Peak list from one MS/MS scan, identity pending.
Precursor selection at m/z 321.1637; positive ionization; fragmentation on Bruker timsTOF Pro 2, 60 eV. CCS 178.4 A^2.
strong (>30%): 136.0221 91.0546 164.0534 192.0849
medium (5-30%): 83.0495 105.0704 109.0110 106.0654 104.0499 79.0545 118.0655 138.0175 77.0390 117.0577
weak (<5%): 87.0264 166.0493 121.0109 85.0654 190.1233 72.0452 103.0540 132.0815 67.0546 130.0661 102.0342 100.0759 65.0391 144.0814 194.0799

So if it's [M+H]+, the molecule itself is 321.1637 - 1.0073 = 320.1564 Da.
Filtering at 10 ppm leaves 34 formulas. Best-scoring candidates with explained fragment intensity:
C17H24N2O2S +1.8 ppm, 95%
C12H19F3N6O -2.6 ppm, 45%
C10H21FN8OS +6.6 ppm, 95%
C15H23F3N2S +9.4 ppm, 87%
C12H22F2N6S -9.5 ppm, 88%
Equal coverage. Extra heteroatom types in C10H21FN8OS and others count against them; C17H24N2O2S stands (+1.8 ppm, RDBE 7).
Formulas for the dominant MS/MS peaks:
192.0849 C11H14NS+, loss of C6H11NO2
164.0534 C9H10NS+, loss of C8H15NO2
106.0654 C7H8N+, loss of C10H17NO2S
91.0546 C7H7+, loss of C10H18N2O2S; benzyl/tropylium
83.0495 C5H7O+, loss of C12H18N2OS
Result: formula C17H24N2O2S, SMILES O=C(NCC1CCCO1)C(c1ccccc1)N1CCSCC1
